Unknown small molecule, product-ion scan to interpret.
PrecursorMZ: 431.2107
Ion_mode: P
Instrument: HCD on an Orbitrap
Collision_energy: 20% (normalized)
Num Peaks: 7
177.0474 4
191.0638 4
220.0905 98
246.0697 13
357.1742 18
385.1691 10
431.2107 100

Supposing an [M+H]+ ion, M works out to 431.2107 - 1.0073 = 430.2034 Da.
Even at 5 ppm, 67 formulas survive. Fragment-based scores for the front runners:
C21H32ClFN2O4 -0.1 ppm, 100%
C20H32FN2O5P +0.3 ppm, 100%
C14H26N10O6 -0.6 ppm, 100%
C22H30N4O3S -1.0 ppm, 100%
C16H29F3N4O6 -1.2 ppm, 100%
Fragments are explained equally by C22H30N4O3S and C14H26N10O6; identified formula C22H30N4O3S (-1.0 ppm, RDBE 10).
Product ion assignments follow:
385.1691 C20H25N4O2S+, loss of ethanol (C2H6O)
357.1742 C19H25N4OS+, loss of C3H6O2
246.0697 C12H12N3OS+, loss of C10H19NO2
220.0905 C11H14N3S+, loss of C11H17NO3
191.0638 C10H11N2S+, loss of C12H20N2O3
177.0474 C9H9N2S+, loss of C13H22N2O3
For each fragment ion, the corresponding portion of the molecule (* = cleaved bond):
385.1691 *C(=O)C1CCC(CNC(=O)N2CCCn3nc(-c4cccs4)cc3C2)CC1
357.1742 *C1CCC(CNC(=O)N2CCCn3nc(-c4cccs4)cc3C2)CC1
246.0697 *C(=O)N1CCCn2nc(-c3cccs3)cc2C1
220.0905 *N1CCCn2nc(-c3cccs3)cc2C1
Pretty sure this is CCOC(=O)C1CCC(CNC(=O)N2CCCn3nc(-c4cccs4)cc3C2)CC1 - formula checks out as C22H30N4O3S.
